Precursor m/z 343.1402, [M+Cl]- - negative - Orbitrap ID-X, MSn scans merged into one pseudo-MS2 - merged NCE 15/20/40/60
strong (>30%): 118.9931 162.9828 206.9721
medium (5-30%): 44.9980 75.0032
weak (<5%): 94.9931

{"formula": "C14H23F3N2O2", "groups": "urea; trifluoromethyl", "smiles": "O=C(NCC1CCCC(C(F)(F)F)C1)NCC1CCCO1"}
